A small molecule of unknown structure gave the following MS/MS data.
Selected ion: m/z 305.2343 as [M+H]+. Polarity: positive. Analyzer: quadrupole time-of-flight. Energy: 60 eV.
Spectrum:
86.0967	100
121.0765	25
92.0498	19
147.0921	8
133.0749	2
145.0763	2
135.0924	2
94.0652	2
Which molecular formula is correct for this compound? C17H28N4O. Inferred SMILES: CCN(CC)CC(=O)NC1CCN(c2ccc(C)cn2)CC1. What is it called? 2-(diethylamino)-N-[1-(5-methylpyridin-2-yl)piperidin-4-yl]acetamide.
